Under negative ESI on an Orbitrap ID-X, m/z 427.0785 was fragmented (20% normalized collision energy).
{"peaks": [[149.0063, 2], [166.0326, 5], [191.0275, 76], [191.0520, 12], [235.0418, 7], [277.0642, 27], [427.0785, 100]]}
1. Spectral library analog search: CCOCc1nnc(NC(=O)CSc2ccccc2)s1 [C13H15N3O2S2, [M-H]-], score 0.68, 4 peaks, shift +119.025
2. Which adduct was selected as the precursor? [M-H]-
3. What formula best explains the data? C21H20N2O4S2
4. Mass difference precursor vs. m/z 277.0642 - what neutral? C8H6OS
5. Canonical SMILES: COc1ccc(-c2nc(NC(=O)CSc3ccccc3)sc2CCC(=O)O)cc1
